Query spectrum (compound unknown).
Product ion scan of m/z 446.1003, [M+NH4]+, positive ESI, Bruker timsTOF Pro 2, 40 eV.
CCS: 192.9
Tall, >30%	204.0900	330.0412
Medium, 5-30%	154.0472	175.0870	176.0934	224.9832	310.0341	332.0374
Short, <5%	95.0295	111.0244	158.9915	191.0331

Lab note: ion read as [M+NH4]+, so M = 446.1003 - 18.0338 = 428.0665 Da.
Formula: C18H15F3N2O5S, +2.6 ppm, RDBE 11 (one of 322 candidates at 10 ppm).
Explaining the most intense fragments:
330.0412 C14H11F3NO3S+, loss of C4H8N2O2
310.0341 C14H10F2NO3S+, loss of C4H9FN2O2
224.9832 C7H4F3O3S+, loss of C11H15N3O2
175.0870 C10H11N2O+, loss of C8H8F3NO4S
Assign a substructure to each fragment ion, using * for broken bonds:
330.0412 *Cc1ccc(NS(=O)(=O)c2ccccc2OC(F)(F)F)cc1
224.9832 *S(=O)(=O)c1ccccc1OC(F)(F)F
Identified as N-{4-[(2,5-dioxopyrrolidin-1-yl)methyl]phenyl}-2-(trifluoromethoxy)benzene-1-sulfonamide (C18H15F3N2O5S); SMILES: N1(Cc2ccc(NS(=O)(=O)c3ccccc3OC(F)(F)F)cc2)C(=O)CCC1=O
